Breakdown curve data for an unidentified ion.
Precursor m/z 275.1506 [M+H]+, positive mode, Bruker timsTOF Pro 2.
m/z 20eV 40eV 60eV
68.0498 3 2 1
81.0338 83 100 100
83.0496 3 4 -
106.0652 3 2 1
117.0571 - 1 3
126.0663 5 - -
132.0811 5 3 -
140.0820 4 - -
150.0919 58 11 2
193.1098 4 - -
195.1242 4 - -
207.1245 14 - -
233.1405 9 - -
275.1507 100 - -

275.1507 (C14H19N4O2+) dominates at low energy and 81.0338 (C5H5O+) at high energy.
- Identify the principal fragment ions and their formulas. 207.1245 C10H15N4O+, 150.0919 C9H12NO+, 81.0338 C5H5O+
- Top-ranked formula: C14H18N4O2
- Which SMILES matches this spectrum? CC(=O)Nc1ccn(C2CCN(Cc3ccco3)C2)n1
